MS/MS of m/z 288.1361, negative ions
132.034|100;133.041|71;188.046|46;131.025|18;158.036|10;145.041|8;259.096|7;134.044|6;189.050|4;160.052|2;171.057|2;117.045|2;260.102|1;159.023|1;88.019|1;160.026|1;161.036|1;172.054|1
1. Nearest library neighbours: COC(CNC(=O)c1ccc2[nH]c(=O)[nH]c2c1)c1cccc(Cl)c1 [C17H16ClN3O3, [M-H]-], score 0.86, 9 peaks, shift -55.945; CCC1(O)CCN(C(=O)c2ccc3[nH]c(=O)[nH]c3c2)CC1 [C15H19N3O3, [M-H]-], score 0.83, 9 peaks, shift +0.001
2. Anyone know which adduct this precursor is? [M-H]-
3. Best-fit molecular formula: C15H19N3O3
4. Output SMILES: CCOc1nc2ccc(C(=O)NCC3CCCO3)cc2[nH]1
5. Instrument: Bruker timsTOF Pro 2
6. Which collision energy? 60 eV
7. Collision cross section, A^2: 177.0
